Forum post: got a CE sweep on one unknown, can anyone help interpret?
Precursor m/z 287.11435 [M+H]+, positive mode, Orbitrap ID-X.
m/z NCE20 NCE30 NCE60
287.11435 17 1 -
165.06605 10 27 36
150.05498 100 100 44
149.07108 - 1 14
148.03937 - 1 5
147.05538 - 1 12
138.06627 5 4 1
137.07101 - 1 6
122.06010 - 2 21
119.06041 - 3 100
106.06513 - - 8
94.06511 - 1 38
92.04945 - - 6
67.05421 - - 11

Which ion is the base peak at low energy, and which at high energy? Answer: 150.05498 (C8H8NO2+) and 119.06041 (C7H7N2+), respectively.
Fragments	165.06605 C8H9N2O2+, 150.05498 C8H8NO2+, 149.07108 C8H9N2O+, 147.05538 C8H7N2O+, 122.06010 C7H8NO+, 119.06041 C7H7N2+, 94.06511 C6H8N+
Formula	C14H14N4O3
Smiles	C(=O)(NN=Cc1c(CO)cnc(C)c1O)c1ccncc1
Name	Pyridoxal isonicotinoyl hydrazone
